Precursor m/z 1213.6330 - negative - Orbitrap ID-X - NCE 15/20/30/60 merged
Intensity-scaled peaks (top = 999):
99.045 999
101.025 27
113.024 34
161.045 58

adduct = [M+HCOO]-
neutral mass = 1168.6393
precursor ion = C61H97O24-
formula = C60H96O22
smiles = CC=C(C)C(=O)OC1CC2C(CC=C3CC(OC4CC(OC)C(OC5CC(OC)C(OC6CC(OC)C(OC7CC(OC)C(OC8OC(CO)C(O)C(O)C8O)C(C)O7)C(C)O6)C(C)O5)C(C)O4)CCC32C)C2(O)CCC(C(C)=O)C12C
name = Hoodigoside I
